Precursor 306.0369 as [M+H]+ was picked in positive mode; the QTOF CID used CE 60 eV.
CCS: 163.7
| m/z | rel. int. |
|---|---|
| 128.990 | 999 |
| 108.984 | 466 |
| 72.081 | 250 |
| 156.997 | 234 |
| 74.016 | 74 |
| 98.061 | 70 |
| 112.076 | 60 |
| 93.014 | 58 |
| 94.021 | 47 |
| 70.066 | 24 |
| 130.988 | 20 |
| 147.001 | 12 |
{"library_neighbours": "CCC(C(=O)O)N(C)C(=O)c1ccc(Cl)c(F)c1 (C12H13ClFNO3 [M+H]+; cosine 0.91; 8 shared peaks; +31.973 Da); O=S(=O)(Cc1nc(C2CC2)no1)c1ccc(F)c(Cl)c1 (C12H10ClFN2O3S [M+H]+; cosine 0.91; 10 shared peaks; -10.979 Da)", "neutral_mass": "305.0289", "candidate_formulas": "C12H13ClFNO3S (+2.5 ppm), C18H5F2NO2 (+2.6 ppm), C10H4FN7O4 (-4.1 ppm), C11H2F3N7O (+7.6 ppm); 68 CHNOPSFCl formulas within 10 ppm", "formula": "C12H13ClFNO3S", "rdbe": "6", "smiles": "CN(C(=O)CS(=O)(=O)c1ccc(F)c(Cl)c1)C1CC1"}
